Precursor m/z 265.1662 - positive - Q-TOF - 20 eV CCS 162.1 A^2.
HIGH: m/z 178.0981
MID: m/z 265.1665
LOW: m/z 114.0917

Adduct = [M+H]+
Formula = C13H20N4O2
Precursor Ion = C13H21N4O2+
Fragments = 178.0981 C9H12N3O+
Neutral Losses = C4H9NO (morpholine) to 178.0981
Groups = amide, tertiary amine, morpholine
Smiles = Cc1cnc(C(=O)N(C)CCN2CCOCC2)cn1
